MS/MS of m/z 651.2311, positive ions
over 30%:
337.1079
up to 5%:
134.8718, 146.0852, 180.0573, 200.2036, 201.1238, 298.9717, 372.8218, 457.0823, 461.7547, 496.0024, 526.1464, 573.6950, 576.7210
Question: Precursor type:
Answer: [2M+Na]+
Question: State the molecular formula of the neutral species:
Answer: C16H18N4OS
Question: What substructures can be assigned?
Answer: amide, benzene ring, pyrazole, thiazole
Question: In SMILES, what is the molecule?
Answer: Cc1nc(C(C)(C)NC(=O)c2cccc3cn[nH]c23)sc1C
Question: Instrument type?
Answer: Bruker timsTOF Pro 2
Question: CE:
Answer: 20/40/60 eV combined
Question: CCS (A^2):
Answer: 233.1
